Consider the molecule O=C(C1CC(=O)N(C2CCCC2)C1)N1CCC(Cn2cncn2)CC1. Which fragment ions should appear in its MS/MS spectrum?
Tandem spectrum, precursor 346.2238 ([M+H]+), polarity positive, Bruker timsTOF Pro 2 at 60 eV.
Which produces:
strong (>30%): 98.0968 [C6H12N+]
medium (5-30%): 69.0703 [C5H9+] 81.0703 [C6H9+] 84.0448 [C4H6NO+] 152.1075 [C9H14NO+]
weak (<5%): 70.0402 [C2H4N3+] 193.1084 [C9H13N4O+]
